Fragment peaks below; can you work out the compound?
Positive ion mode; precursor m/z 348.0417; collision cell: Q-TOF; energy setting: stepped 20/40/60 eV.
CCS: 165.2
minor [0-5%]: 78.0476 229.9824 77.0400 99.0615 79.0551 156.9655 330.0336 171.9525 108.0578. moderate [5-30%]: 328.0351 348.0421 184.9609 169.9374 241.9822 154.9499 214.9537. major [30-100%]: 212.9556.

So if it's [M+H]+, the molecule itself is 348.0417 - 1.0073 = 347.0344 Da.
Allowing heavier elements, C14H16BrF2NO2 fits at +3.4 ppm (RDBE 6).
Fragment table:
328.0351 C14H16BrFNO2+, loss of hydrogen fluoride (FH)
241.9822 C9H9BrNO2+, loss of C5H8F2
229.9824 C8H9BrNO2+, loss of C6H8F2
212.9556 C8H6BrO2+, loss of C6H11F2N
Fragment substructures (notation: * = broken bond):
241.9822 *CNC(=O)c1cc(OC)ccc1Br
229.9824 *NC(=O)c1cc(OC)ccc1Br
212.9556 *C(=O)c1cc(OC)ccc1Br
Spectrum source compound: COc1ccc(Br)c(C(=O)NCC2CCCC2(F)F)c1, C14H16BrF2NO2.
